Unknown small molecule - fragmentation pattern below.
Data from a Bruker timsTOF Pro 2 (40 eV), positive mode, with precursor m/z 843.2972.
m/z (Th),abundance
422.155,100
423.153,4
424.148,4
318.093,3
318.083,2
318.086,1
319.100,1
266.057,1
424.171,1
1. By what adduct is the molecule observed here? [2M+H]+
2. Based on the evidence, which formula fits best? C23H23N3O3S
3. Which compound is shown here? 2-methyl-N-(4-{2-oxo-2-[2-(2-phenylethenyl)pyrrolidin-1-yl]ethyl}-1,3-thiazol-2-yl)furan-3-carboxamide
4. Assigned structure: Cc1occc1C(=O)Nc1nc(CC(=O)N2CCCC2C=Cc2ccccc2)cs1
